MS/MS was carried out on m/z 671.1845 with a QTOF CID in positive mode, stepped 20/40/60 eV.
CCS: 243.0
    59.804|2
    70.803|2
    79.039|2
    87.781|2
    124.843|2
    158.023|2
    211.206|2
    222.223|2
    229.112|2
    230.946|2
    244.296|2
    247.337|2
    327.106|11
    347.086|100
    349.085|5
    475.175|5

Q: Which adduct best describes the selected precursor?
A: [2M+Na]+
Q: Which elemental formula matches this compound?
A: C15H20N2O2S2
